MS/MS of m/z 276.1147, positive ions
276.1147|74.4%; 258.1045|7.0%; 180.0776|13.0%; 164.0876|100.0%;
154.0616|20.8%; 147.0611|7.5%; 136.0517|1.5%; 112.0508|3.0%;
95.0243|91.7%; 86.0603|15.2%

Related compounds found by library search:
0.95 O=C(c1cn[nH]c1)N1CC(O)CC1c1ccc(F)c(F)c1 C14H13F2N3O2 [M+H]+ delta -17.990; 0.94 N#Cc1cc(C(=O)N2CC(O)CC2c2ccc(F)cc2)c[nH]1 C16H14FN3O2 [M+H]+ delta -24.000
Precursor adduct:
[M+H]+
What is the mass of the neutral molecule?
275.1070
MolecularFormula:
C14H14FN3O2
Index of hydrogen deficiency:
9
Suggested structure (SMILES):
O=C(c1cn[nH]c1)N1CC(O)CC1c1ccc(F)cc1
Which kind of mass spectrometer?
Bruker timsTOF Pro 2
Which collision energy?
20 eV
CCS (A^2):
160.6
